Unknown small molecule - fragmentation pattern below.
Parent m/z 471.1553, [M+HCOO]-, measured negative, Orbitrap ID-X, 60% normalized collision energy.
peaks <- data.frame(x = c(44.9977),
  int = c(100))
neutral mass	426.1571
precursor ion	C22H24ClN6O4-
formula	C21H23ClN6O2
smiles	c1ccccc1OC(C)C(=O)N1CCN(Cc2nnnn2-c2ccc(Cl)cc2)CC1
